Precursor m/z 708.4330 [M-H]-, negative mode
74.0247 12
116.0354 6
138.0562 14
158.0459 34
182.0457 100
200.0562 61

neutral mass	709.4401
formula	C38H63NO11
precursor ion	C38H62NO11-
fragments	200.0562 C8H10NO5-; 182.0457 C8H8NO4-; 158.0459 C6H8NO4-; 138.0562 C7H8NO2-; 116.0354 C4H6NO3-; 74.0247 C2H4NO2-
diagnostic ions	74.0247 = glycinate
class	Triterpenoids
np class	Terpenoids; Triterpenoids
smiles	CC(O)(CC(=O)NCC(=O)O)CC(=O)OC1C(O)CC2(C)C3=C(CCC2C1(C)C)C1(C)CCC(C(CO)CCC(O)C(C)(C)O)C1(C)C(O)C3
name	Fasciculic acid C
reported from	Hypholoma fasciculare
instrument	Orbitrap ID-X
collision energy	NCE 30%
